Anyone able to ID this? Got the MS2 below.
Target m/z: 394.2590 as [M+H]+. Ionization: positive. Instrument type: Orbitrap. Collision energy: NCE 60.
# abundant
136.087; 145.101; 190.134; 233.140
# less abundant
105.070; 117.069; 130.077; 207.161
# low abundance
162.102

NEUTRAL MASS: 393.2529
FORMULA: C23H31N5O
SMILES: C(=O)(NC1CCN(c2cc(C)nc(C)n2)CC1)NC1CCCc2ccc(C)cc21
